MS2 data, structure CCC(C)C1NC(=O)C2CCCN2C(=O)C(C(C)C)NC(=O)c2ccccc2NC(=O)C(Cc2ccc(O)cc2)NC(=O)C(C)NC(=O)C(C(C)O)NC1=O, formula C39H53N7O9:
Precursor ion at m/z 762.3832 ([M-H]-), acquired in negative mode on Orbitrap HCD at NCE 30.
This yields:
179.0821 28
236.1028 33
290.1137 12
328.1640 16
331.1766 10
333.1552 11
335.1703 10
397.1862 100
551.2617 45
718.3542 15 C37H48N7O8-
